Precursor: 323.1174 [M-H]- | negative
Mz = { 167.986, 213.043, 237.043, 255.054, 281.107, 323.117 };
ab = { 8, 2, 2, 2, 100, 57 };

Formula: C16H21ClN2O3
Fragments: 281.107 C14H18ClN2O2-; 167.986 C7H3ClNO2-
Smiles: CC(=O)N(C)CC(=O)Nc1cc(Cl)ccc1OCC1CCC1
Instrument: Bruker timsTOF Pro 2
Collision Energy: 20 eV
Ccs: 178.3
